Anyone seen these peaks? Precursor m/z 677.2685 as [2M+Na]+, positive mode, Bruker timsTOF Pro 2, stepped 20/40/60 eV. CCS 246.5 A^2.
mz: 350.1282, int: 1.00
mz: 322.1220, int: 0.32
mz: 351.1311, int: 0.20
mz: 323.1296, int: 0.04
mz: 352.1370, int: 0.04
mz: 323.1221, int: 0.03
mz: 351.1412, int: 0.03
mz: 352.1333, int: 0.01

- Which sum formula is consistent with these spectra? C18H18FN3O2
